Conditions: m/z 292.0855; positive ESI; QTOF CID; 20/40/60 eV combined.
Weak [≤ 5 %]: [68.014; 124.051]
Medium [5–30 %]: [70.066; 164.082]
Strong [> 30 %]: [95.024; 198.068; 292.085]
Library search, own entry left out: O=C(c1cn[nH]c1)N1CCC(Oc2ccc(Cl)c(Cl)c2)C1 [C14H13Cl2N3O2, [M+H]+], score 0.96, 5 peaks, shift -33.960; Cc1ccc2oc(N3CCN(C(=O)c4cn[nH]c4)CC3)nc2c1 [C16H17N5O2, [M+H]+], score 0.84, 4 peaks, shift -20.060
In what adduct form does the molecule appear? [M+H]+
Which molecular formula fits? C14H14ClN3O2
Going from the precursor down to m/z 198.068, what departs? C4H2N2O
Are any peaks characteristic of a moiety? 70.066 = pyrrolinium (proline/pyrrolidine immonium)
Canonical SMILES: O=C(c1cn[nH]c1)N1CCC(Oc2cccc(Cl)c2)C1
